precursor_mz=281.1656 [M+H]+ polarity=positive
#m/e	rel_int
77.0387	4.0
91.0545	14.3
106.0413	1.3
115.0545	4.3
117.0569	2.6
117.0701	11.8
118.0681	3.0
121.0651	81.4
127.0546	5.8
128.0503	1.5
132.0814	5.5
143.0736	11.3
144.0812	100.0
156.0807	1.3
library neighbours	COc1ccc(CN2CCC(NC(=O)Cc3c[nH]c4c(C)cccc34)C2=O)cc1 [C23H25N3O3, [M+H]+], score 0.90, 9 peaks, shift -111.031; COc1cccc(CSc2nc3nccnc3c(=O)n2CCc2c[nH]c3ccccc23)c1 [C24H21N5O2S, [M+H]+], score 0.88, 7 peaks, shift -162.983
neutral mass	280.1576
formula	C18H20N2O
fragments	144.0812 C10H10N+; 143.0736 C10H9N+; 132.0814 C9H10N+; 127.0546 C10H7+; 121.0651 C8H9O+; 117.0701 C9H9+; 115.0545 C9H7+; 91.0545 C7H7+
diagnostic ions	91.0545 = benzyl/tropylium; 77.0387 = phenyl
smiles	COc1cccc(CNCCc2c[nH]c3ccccc23)c1
instrument	Bruker timsTOF Pro 2
collision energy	40 eV
ccs	167.6
